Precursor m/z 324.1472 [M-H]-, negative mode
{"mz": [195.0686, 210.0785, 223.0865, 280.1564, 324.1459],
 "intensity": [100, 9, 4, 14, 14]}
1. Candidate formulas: C17H19N5O2 (+1.9 ppm), C14H25F2NO3S (+6.6 ppm), C12H25FN3O4P (-6.7 ppm), C13H25ClFN3O3 (-7.3 ppm), C11H24ClN5O4 (+8.6 ppm); 30 CHNOPSFCl formulas within 10 ppm
2. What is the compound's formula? C17H19N5O2
3. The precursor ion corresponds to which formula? C17H18N5O2-
4. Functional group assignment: carboxylic acid, benzene ring, pyrimidine
5. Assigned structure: CCC(C)C(Nc1cc(-c2ccccc2)nc2ncnn12)C(=O)O
6. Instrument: Bruker timsTOF Pro 2
7. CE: 20 eV
8. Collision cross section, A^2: 182.3
